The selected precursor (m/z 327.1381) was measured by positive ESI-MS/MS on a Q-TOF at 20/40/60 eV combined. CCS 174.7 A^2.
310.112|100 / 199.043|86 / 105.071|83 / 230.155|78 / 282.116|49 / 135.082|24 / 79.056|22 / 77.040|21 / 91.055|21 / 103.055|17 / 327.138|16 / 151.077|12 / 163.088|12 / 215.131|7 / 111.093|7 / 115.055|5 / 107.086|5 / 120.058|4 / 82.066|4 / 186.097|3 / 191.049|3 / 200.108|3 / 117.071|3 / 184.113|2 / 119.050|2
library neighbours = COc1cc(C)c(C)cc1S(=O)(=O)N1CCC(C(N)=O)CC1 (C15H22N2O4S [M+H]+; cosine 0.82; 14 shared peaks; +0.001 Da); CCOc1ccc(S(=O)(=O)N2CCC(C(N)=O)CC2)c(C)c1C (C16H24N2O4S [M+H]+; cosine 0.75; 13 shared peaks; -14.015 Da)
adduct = [M+H]+
candidate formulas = C15H22N2O4S (+2.4 ppm), C12H21ClF2N4O2 (-3.9 ppm), C11H22N2O9 (-5.2 ppm), C12H18N6O5 (-9.3 ppm), C20H22O2S (-9.9 ppm); 54 CHNOPSFCl formulas within 10 ppm
formula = C15H22N2O4S
diagnostic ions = 77.040 = phenyl
groups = amide, methoxy, sulfonamide, benzene ring, pyrrolidine
smiles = COc1c(C)cc(S(=O)(=O)N2CC(C)C(C(N)=O)C2)cc1C
name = (3S,4S)-1-(4-methoxy-3,5-dimethylbenzenesulfonyl)-4-methylpyrrolidine-3-carboxamide
